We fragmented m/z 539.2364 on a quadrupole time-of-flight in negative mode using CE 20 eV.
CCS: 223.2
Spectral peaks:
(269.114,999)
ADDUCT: [2M-H]-
NEUTRAL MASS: 270.1216
FORMULA: C12H18N2O5
PRECURSOR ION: C24H35N4O10-
FRAGMENTS: 269.114 C12H17N2O5-
